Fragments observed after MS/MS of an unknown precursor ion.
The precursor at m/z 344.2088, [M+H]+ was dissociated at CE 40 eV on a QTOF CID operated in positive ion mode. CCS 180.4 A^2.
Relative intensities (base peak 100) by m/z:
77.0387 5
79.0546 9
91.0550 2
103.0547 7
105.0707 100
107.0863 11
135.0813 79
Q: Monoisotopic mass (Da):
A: 343.2008
Q: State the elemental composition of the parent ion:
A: C18H26N5O2+
Q: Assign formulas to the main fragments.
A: 135.0813 C9H11O+; 107.0863 C8H11+; 105.0707 C8H9+; 103.0547 C8H7+; 79.0546 C6H7+
Q: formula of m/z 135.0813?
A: C9H11O+
Q: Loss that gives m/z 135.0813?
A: C9H15N5O
Q: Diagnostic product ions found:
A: 77.0387 = phenyl
Q: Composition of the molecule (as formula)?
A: C18H25N5O2
Q: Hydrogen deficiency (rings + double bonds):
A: 9
Q: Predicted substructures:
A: amide, methoxy, tertiary amine, benzene ring, piperazine
Q: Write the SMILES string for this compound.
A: COc1ccc(C)cc1CN1CCN(C(=O)CCn2cncn2)CC1
Q: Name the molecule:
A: 1-{4-[(2-methoxy-5-methylphenyl)methyl]piperazin-1-yl}-3-(1H-1,2,4-triazol-1-yl)propan-1-one
